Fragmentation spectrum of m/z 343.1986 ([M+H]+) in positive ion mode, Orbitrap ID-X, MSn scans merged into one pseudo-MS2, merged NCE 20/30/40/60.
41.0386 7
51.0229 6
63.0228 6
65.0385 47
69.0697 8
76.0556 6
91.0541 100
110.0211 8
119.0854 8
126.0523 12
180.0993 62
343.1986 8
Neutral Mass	342.1919
Formula	C18H25F3N2O
Fragments	180.0993 C8H13F3N+, 91.0541 C7H7+, 65.0385 C5H5+
Smiles	CCC(C(=O)NCC1CCN(CC(F)(F)F)CC1)c1ccccc1
